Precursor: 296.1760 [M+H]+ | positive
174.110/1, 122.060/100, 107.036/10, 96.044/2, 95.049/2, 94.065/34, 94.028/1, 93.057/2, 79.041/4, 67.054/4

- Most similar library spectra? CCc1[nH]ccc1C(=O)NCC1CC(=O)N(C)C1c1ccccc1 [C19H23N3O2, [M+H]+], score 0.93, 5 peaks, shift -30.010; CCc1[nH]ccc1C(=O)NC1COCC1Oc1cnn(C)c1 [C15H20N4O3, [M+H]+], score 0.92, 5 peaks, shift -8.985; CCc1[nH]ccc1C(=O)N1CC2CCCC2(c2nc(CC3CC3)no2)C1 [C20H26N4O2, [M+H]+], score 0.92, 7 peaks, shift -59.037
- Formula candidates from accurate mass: C18H21N3O (+0.9 ppm), C8H19F2N9O (+2.2 ppm), C10H25N5O3S (+3.1 ppm), C16H26NO2P (-4.7 ppm); 6 CHNOPSFCl formulas within 5 ppm
- What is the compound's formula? C18H21N3O
- Any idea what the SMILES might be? CCc1[nH]ccc1C(=O)N1CCN(C2CC2)c2ccccc21
- MS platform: Orbitrap ID-X
- Energy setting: NCE 60
